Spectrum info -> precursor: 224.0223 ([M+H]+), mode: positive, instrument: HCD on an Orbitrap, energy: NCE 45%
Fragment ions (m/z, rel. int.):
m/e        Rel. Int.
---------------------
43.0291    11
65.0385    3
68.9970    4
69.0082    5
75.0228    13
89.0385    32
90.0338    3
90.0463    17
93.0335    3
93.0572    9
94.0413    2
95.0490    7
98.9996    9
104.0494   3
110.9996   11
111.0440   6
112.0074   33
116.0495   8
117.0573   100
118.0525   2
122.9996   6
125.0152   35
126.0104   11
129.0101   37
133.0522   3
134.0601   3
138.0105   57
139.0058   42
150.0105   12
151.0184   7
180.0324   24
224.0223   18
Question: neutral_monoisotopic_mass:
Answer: 223.0149
Question: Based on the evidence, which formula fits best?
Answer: C9H6ClN3O2
Question: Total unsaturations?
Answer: 8
Question: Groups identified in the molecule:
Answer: carboxylic acid; benzene ring; aryl chloride
Question: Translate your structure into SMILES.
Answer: O=C(O)c1cnnn1-c1ccccc1Cl
